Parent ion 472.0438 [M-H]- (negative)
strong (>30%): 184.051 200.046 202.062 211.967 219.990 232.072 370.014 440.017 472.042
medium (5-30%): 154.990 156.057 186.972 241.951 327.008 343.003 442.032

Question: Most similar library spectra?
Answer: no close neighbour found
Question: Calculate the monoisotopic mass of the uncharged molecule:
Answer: 473.0521
Question: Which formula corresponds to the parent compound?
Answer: C20H16Cl2F3N3O3
Question: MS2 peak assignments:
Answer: 440.017 C19H11Cl2F3N3O2-, 211.967 C9H4Cl2NO-, 184.051 C10H6N3O-
Question: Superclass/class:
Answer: Benzenoids > Benzene and substituted derivatives > Benzoic acids and derivatives
Question: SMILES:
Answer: CON=CNC(=O)c1ccc(C2=NOC(c3cc(Cl)cc(Cl)c3)(C(F)(F)F)C2)cc1C
Question: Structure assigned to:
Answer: Fluxametamide
Question: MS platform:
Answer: Orbitrap ID-X
Question: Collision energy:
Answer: NCE 30%
